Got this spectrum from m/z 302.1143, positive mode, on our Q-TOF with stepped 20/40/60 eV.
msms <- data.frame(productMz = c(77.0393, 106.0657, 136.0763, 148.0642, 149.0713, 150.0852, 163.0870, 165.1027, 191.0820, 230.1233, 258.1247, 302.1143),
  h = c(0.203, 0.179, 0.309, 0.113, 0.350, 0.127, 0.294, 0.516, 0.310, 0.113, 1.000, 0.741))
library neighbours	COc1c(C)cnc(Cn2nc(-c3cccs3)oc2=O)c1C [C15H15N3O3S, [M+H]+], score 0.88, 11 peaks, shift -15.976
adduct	[M+H]+
neutral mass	301.1063
candidate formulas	C11H22F2NO2PS (-2.2 ppm), C15H15N3O4 (+2.5 ppm), C16H16FN3S (+7.1 ppm); 38 CHNOPSFCl formulas within 10 ppm
formula	C15H15N3O4
smiles	COc1c(C)cnc(Cn2nc(-c3ccco3)oc2=O)c1C
